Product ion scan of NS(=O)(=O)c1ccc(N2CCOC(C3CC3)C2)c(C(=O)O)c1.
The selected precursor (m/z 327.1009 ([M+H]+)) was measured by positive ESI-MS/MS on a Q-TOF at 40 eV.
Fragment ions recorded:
| m/z | rel. int. |
|---|---|
| 117.057 | 13 |
| 144.045 | 12 |
| 145.052 | 25 |
| 185.084 | 10 |
| 188.071 | 30 |
| 198.008 | 7 |
| 198.092 | 13 |
| 209.037 | 7 |
| 211.020 | 8 |
| 225.034 | 100 |
| 237.031 | 20 |
| 265.064 | 30 |
CCS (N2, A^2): 177.1
